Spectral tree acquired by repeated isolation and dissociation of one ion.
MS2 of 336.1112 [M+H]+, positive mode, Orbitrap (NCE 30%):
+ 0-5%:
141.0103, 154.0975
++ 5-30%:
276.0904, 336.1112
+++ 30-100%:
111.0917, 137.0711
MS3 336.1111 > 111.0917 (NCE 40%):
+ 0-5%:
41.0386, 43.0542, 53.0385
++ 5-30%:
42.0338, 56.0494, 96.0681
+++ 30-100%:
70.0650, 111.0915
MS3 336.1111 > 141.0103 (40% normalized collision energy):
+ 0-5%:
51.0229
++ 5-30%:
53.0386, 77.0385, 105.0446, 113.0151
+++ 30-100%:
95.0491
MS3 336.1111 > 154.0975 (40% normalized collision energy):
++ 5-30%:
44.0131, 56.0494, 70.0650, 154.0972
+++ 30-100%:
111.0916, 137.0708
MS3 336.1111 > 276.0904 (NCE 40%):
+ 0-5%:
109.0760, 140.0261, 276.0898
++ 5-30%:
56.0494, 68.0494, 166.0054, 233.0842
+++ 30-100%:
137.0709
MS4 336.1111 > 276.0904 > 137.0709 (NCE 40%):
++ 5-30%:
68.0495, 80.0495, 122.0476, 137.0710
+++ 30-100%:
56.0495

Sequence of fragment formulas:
C16H19ClN3O3+ -(C10H8ClNO3)-> C6H11N2+
C16H19ClN3O3+ -(C9H7ClO2)-> C7H12N3O+
C16H19ClN3O3+ -(C2H4O2)-> C14H15ClN3O+ -(C7H6ClN)-> C7H9N2O+
Formula: C16H18ClN3O3
Smiles: Cc1nn(C)c(C)c1C(=O)NC(CC(=O)O)c1cccc(Cl)c1
